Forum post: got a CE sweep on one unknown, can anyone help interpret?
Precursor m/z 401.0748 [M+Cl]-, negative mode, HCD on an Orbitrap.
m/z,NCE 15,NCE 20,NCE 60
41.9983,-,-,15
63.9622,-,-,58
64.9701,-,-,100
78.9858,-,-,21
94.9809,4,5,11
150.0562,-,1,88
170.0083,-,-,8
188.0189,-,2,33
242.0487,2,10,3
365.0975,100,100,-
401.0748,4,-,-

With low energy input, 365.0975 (C17H18FN2O4S-) is the prominent product ion; with high energy input, 64.9701 (HO2S-) is.
FORMULA	C17H19FN2O4S
SMILES	COc1cccc(C(=O)NCCS(=O)(=O)NCc2ccc(F)cc2)c1
